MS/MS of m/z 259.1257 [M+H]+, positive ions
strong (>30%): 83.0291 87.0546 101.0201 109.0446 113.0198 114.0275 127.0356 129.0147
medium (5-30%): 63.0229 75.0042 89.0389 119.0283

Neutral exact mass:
258.1180
Formula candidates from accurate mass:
C14H20ClFO (-1.0 ppm), C12H16F2N2O2 (+1.7 ppm), C7H17ClF2N6 (+5.0 ppm), C12H19FN2OS (-6.9 ppm); 14 CHNOPSFCl formulas within 10 ppm
Which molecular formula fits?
C12H16F2N2O2
Peak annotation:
129.0147 C6H3F2O+, 127.0356 C7H5F2+, 114.0275 C6H4F2+, 113.0198 C6H3F2+, 109.0446 C7H6F+, 101.0201 C5H3F2+, 87.0546 C3H7N2O+, 83.0291 C5H4F+
Hallmark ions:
109.0446 = fluorobenzyl
Molecular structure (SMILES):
CC(C)NC(=O)NCCOc1ccc(F)cc1F
Which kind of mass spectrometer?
Bruker timsTOF Pro 2
Energy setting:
60 eV
Collision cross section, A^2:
157.2
